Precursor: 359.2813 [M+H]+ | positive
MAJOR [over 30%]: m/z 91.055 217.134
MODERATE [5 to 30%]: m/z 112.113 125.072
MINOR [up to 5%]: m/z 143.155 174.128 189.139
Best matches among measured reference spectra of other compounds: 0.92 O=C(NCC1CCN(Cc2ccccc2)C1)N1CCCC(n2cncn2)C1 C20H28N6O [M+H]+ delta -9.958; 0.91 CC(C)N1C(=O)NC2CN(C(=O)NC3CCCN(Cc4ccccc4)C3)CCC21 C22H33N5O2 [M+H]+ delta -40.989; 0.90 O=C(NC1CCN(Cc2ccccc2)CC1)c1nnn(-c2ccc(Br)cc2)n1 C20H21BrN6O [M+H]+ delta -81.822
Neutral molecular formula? C21H34N4O
Give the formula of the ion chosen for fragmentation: C21H35N4O+
MS2 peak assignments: 217.134 C13H17N2O+; 125.072 C6H9N2O+; 112.113 C7H14N+; 91.055 C7H7+
Propose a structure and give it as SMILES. CC1CC(N(C)C(=O)NCC2CCCN2Cc2ccccc2)CCN1C
Instrument: Bruker timsTOF Pro 2
Which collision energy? 40 eV
Collision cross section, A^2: 193.3
